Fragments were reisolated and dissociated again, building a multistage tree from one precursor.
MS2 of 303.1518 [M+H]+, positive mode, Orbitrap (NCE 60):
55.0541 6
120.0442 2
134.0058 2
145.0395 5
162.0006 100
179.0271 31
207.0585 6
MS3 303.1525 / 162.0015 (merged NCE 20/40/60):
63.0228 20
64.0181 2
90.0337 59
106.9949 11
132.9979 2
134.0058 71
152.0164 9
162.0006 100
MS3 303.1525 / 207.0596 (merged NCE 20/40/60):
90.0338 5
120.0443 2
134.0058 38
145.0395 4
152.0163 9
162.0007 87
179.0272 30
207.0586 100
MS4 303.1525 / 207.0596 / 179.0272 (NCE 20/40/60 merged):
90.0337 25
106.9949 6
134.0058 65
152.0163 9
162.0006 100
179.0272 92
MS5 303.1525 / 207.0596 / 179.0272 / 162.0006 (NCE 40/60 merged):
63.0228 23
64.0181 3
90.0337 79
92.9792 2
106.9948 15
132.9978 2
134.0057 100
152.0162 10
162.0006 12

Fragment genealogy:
C17H23N2OS+, minus C9H19N gives C8H4NOS+
C17H23N2OS+, minus C7H12 gives C10H11N2OS+, minus C2H4 gives C8H7N2OS+, minus H3N gives C8H4NOS+
Q: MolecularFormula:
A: C17H22N2OS
Q: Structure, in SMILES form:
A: CCSc1nc2ccccc2c(=O)n1C1CCC(C)CC1
Q: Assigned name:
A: 2-(ethylsulfanyl)-3-(4-methylcyclohexyl)-3,4-dihydroquinazolin-4-one
